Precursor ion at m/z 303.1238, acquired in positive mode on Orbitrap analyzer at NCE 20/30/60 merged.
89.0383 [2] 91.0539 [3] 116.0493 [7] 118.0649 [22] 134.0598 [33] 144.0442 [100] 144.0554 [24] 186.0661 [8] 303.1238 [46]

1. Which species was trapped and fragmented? [M+H]+
2. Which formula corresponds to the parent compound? C18H14N4O
3. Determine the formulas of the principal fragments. 186.0661 C10H8N3O+; 144.0442 C9H6NO+; 118.0649 C8H8N+; 116.0493 C8H6N+
4. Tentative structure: O=C(Nc1cn[nH]c1-c1ccccc1)c1ccc2[nH]ccc2c1
